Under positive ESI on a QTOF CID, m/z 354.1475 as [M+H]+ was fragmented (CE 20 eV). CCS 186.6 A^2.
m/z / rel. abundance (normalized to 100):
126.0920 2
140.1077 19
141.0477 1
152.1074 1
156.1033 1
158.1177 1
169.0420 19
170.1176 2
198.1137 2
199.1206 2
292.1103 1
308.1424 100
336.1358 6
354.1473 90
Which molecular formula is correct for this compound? C18H24ClNO4
What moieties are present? carboxylic acid, amide, benzene ring, piperidine, aryl chloride
Can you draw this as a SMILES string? C1C(CCC(=O)O)CCCN1C(=O)COc1cc(C)c(Cl)c(C)c1
